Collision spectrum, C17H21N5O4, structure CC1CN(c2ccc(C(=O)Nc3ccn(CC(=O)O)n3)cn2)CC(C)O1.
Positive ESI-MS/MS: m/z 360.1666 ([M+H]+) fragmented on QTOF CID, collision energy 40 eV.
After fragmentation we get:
{96.056 2; 121.040 2; 122.035 8; 133.076 7; 134.061 5; 135.092 35; 161.072 25; 175.123 8; 178.098 7; 193.133 13; 201.103 4; 218.129 4; 219.114 100; 236.140 4; 284.115 12; 302.126 4; 342.155 17}
Ion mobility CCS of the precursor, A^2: 184.3
